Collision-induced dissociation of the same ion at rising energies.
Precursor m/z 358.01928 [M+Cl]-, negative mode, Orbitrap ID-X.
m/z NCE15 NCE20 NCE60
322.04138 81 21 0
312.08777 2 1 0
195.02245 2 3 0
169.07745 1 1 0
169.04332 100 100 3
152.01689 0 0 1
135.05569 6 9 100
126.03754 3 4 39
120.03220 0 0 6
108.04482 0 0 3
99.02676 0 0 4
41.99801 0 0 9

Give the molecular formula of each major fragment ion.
322.04138 C14H13ClN3O2S-, 135.05569 C7H7N2O-
Chemical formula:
C14H14ClN3O2S
Give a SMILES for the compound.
Cc1sc(NC(=O)Nc2ccc(Cl)cc2)c(C(N)=O)c1C
